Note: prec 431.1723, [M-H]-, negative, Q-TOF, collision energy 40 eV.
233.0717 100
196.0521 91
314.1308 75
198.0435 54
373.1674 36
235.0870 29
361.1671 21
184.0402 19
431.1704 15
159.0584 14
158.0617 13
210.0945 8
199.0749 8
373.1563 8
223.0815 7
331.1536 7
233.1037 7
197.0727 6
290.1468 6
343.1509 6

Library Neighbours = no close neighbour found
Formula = C24H24N4O4
Smiles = CC(=O)N1CC(NC(=O)C23CCC(=O)N2c2ccccc2C(=O)N3Cc2ccccc2)C1
